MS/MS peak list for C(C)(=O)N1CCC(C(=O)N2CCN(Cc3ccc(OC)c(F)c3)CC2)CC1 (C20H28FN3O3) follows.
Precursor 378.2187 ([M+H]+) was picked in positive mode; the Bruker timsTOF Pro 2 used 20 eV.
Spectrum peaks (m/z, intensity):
s, above 30% of base peak	139.0560 [C8H8FO+], 378.2197 [C20H29FN3O3+]
m, 5-30%	238.1561
CCS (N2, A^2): 184.3
